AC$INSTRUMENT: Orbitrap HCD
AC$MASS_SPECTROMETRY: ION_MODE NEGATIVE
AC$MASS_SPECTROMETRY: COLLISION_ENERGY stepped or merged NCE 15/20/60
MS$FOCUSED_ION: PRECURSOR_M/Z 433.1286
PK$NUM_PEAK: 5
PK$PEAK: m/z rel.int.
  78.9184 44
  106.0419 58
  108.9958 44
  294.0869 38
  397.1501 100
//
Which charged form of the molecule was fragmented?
[M+Cl]-
If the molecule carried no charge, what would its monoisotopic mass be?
398.1590
Determine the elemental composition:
C20H22N4O5
Index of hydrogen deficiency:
12
What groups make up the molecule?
ester, amide, guanidine, benzene ring
Compound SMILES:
CN(C)C(=O)COC(=O)Cc1ccc(OC(=O)c2ccc(N=C(N)N)cc2)cc1
Compound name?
Camostat Mesilate
